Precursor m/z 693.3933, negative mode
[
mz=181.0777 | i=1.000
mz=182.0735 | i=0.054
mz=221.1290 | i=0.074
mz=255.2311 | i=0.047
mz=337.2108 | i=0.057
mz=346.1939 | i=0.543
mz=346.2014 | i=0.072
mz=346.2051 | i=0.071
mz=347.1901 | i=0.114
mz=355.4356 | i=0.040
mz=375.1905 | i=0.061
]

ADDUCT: [2M-H]-
NEUTRAL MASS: 347.2009
FORMULA: C19H26FN3O2
FRAGMENTS: 346.1939 C19H25FN3O2-, 221.1290 C12H17N2O2-, 182.0735 C8H9FN3O-
GROUPS: amide; urea; benzene ring; aryl fluoride
SMILES: Cc1ccc(F)cc1NC(=O)CNC(=O)NC(C)C1CC2CCC1C2
INSTRUMENT: Bruker timsTOF Pro 2
COLLISION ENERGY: 20/40/60 eV combined
CCS: 261.5
